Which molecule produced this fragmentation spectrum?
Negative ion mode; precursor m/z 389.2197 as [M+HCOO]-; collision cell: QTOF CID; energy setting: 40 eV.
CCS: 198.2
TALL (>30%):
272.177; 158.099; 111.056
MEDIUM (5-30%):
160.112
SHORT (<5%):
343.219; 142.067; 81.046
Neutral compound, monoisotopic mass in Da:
344.2212
Calculated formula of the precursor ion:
C20H29N4O4-
What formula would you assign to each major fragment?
272.177 C16H22N3O-, 158.099 C11H12N-, 142.067 C10H8N-, 111.056 C5H7N2O-
Which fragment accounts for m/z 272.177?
C16H22N3O-
Going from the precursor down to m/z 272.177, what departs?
C4H7NO3
Assigned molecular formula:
C19H28N4O2
Calc. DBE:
8
Groups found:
urea, benzene ring, pyrrolidine
SMILES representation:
CCNC(=O)N1CCC(NC(=O)N2Cc3ccccc3C(C)(C)C2)C1
